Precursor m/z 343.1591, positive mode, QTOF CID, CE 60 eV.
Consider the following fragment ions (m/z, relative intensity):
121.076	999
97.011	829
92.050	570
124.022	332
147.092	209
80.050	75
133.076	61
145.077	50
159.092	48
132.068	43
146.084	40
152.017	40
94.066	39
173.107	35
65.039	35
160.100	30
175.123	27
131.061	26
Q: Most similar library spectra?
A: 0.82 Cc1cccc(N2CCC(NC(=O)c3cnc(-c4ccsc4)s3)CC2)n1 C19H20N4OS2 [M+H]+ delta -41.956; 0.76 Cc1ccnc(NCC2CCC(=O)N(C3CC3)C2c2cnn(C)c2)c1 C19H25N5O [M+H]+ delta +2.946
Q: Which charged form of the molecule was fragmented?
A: [M+H]+
Q: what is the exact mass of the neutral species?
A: 342.1514
Q: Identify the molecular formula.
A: C18H22N4OS
Q: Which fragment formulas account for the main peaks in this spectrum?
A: 124.022 C6H6NS+; 121.076 C7H9N2+; 92.050 C6H6N+
Q: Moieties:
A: amide; pyridine; piperidine; thiazole
Q: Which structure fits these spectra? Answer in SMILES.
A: Cc1ccc(N2CCC(NC(=O)c3scnc3C3CC3)CC2)nc1
